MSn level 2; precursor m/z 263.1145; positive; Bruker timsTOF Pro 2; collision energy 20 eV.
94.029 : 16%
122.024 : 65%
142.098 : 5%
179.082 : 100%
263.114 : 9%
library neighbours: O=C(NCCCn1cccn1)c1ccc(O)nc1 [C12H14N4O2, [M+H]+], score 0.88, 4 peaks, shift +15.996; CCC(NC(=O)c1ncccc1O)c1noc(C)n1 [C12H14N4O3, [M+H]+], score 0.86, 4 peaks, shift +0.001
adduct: [M+H]+
formula: C12H14N4O3
smiles: Cc1noc(C(C)N(C)C(=O)c2ccc(O)cn2)n1
